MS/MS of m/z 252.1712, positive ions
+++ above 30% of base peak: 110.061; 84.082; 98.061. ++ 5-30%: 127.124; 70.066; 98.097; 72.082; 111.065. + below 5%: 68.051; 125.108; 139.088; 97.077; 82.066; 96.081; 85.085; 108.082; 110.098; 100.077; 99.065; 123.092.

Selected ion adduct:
[M+H]+
Deduce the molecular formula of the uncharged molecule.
C13H21N3O2
Fragment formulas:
127.124 C7H15N2+, 110.061 C6H8NO+, 98.097 C6H12N+, 98.061 C5H8NO+, 84.082 C5H10N+, 72.082 C4H10N+, 70.066 C4H8N+, 68.051 C4H6N+
Enter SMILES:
CCC1C(=O)NCCCN1Cc1oc(C)nc1C
MS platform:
Bruker timsTOF Pro 2
Collision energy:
40 eV
CCS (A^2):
158.3
